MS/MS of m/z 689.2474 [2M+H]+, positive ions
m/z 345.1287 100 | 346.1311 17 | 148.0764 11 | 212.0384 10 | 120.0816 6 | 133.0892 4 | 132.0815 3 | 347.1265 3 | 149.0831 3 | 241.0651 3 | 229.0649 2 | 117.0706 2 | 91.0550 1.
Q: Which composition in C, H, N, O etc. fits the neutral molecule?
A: C18H20N2O3S
Q: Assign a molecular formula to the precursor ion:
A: C36H41N4O6S2+
Q: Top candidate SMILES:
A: CN(C)C(=O)c1ccc(S(=O)(=O)NCC2Cc3ccccc32)cc1
Q: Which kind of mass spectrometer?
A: Bruker timsTOF Pro 2
Q: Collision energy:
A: 20/40/60 eV combined
Q: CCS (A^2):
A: 258.6
